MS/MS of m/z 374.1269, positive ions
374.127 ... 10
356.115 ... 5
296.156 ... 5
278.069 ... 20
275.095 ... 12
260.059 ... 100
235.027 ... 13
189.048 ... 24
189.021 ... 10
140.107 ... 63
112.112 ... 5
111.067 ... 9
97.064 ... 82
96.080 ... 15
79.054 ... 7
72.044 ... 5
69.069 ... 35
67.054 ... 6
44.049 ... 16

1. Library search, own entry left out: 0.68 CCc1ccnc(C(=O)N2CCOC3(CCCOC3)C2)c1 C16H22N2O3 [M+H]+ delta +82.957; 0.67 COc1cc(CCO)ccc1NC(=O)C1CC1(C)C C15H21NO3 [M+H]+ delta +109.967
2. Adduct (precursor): [M+H]+
3. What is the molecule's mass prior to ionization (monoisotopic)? 373.1193
4. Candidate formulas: C19H20ClN3O3 (+0.8 ppm), C18H20N3O4P (+1.3 ppm), C17H22ClF2N3S (+1.4 ppm); 50 CHNOPSFCl formulas within 5 ppm
5. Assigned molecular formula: C19H20ClN3O3
6. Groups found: amide, benzene ring, morpholine, pyrimidine, aryl chloride
7. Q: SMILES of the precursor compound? O=C(c1ccnc(-c2ccc(Cl)cc2)n1)N1CCOC2(CCOCC2)C1
8. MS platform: Orbitrap ID-X
9. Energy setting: NCE 30
